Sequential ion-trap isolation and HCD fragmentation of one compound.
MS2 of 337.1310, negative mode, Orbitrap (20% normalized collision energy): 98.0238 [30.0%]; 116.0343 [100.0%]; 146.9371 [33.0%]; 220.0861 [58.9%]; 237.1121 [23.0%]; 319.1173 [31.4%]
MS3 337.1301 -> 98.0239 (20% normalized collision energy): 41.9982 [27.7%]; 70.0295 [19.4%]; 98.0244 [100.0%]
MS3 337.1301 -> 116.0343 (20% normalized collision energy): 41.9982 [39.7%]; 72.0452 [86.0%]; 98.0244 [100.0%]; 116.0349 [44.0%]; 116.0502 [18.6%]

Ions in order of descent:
C18H17N4O3- -(C14H13N3O)-> C4H4NO2-
1. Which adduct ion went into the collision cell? [M-H]-
2. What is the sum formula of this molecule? C18H18N4O3
3. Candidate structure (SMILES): c12cc[nH]c1cccc2C1c2nc[nH]c2CCN1C(=O)CCC(=O)O
